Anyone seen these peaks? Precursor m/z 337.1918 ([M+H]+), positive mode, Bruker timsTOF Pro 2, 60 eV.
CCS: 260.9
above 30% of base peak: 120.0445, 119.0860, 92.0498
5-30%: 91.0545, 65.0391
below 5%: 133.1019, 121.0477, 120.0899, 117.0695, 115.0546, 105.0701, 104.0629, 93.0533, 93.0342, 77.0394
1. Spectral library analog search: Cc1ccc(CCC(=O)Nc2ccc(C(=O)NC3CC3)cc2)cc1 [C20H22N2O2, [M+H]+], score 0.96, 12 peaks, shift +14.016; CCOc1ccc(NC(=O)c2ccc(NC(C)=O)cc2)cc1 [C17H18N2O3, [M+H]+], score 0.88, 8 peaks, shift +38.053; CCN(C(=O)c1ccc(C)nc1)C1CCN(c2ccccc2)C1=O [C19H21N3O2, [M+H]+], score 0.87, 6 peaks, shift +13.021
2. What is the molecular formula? C21H24N2O2
3. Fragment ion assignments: 120.0445 C7H6NO+; 119.0860 C9H11+; 92.0498 C6H6N+
4. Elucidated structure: Cc1ccc(CCC(=O)Nc2ccc(C(=O)NC3CC3)cc2)c(C)c1
